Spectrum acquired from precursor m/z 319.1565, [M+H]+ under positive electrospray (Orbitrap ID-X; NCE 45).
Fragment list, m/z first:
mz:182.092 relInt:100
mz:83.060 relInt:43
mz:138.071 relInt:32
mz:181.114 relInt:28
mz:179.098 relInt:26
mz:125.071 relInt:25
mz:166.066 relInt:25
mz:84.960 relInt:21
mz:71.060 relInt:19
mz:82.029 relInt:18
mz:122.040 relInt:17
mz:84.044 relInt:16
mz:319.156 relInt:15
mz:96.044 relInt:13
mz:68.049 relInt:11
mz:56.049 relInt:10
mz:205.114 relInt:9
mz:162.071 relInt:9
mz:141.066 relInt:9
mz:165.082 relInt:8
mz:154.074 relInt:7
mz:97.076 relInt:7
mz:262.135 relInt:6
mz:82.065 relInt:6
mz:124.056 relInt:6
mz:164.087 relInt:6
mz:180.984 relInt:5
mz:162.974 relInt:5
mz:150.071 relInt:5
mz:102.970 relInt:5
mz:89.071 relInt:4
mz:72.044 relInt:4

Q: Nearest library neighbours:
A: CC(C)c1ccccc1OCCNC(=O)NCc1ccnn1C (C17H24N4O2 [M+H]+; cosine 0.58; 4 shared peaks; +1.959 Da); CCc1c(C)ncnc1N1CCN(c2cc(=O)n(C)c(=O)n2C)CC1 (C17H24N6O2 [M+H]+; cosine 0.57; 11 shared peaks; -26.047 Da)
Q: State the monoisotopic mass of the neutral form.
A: 318.1492
Q: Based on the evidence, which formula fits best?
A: C16H19FN4O2
Q: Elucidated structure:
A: Cn1c(N2CCN(c3ccccc3F)CC2)cc(=O)n(C)c1=O
